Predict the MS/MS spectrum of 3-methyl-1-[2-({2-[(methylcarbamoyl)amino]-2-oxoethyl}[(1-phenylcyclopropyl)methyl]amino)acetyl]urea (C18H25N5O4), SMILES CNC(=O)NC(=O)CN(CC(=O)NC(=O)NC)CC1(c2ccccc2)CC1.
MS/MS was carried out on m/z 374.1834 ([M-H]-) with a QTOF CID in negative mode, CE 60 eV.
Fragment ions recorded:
peaks:
  - [73.041, 0.07, "C2H5N2O-"]
  - [91.055, 0.06, "C7H7-"]
  - [95.026, 0.02, "C4H3N2O-"]
  - [111.021, 0.17, "C4H3N2O2-"]
  - [113.036, 0.04, "C4H5N2O2-"]
  - [125.036, 0.35, "C5H5N2O2-"]
  - [146.095, 0.08, "C5H12N3O2-"]
  - [158.099, 0.07, "C11H12N-"]
  - [243.113, 1.00, "C14H15N2O2-"]
